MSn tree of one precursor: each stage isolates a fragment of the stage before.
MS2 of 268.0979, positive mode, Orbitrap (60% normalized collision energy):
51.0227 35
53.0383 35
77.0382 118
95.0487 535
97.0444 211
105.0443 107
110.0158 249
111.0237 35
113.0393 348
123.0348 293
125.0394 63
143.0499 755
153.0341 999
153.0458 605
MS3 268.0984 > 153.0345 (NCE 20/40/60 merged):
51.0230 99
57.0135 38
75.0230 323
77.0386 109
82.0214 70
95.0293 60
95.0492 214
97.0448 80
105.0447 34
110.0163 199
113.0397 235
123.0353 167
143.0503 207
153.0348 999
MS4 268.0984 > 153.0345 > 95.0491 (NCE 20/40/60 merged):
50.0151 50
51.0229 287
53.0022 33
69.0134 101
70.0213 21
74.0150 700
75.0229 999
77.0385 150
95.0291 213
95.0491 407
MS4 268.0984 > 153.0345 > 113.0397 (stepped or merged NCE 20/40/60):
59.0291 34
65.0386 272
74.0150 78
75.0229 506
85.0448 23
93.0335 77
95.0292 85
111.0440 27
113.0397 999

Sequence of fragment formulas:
C13H15FNO4+ -(C5H9NO2)-> C8H6FO2+ -(C2O)-> C6H6FO+
1. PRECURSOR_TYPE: [M+H]+
2. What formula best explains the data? C13H14FNO4
3. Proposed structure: OC(=O)C1CCN(C(=O)c2ccc(F)c(OC)c2)C1
